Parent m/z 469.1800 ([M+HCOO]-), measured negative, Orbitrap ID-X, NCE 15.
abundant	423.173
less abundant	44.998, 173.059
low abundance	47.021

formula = C24H28N2O3S
precursor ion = C25H29N2O5S-
smiles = Cc1cc(C)c2c(=O)cc(C(=O)NCC(c3cccs3)N3CCCCCC3)oc2c1
